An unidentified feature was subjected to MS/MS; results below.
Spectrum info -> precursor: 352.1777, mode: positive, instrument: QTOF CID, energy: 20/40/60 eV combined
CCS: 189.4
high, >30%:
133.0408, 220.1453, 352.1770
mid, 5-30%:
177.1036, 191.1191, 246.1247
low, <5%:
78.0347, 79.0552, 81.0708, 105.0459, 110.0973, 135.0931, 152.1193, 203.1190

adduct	[M+H]+
formula	C19H21N5O2
groups	amide; nitrile; pyrrolidine
smiles	Cc1[nH]c(C#N)cc1C(=O)N1CC2CCCC2(c2nnc(C3CC3)o2)C1
